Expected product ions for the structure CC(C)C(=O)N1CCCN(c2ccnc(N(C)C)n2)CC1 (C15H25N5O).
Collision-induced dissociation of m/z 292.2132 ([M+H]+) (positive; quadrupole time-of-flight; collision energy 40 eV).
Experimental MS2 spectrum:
84.081 : 97 <C5H10N+>
122.072 : 97 <C6H8N3+>
151.098 : 348 <C7H11N4+>
165.114 : 905 <C8H13N4+>
179.130 : 383 <C9H15N4+>
222.172 : 999 <C11H20N5+>
292.214 : 233 <C15H26N5O+>
CCS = 166.4
